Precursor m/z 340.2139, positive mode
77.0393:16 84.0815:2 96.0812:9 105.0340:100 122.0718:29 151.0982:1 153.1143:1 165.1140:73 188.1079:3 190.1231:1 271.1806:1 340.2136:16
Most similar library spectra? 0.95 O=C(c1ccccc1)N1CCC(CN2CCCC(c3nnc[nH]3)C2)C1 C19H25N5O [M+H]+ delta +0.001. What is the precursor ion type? [M+H]+. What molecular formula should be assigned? C19H25N5O. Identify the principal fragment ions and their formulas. 188.1079 C12H14NO+; 165.1140 C8H13N4+; 122.0718 C6H8N3+; 105.0340 C7H5O+; 96.0812 C6H10N+; 77.0393 C6H5+. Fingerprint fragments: 105.0340 = benzoyl; 84.0815 = tetrahydropyridinium (piperidine type); 77.0393 = phenyl. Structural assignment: O=C(c1ccccc1)N1CCC(CN2CCC(c3nnc[nH]3)CC2)C1. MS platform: Bruker timsTOF Pro 2. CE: 40 eV. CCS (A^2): 182.8.
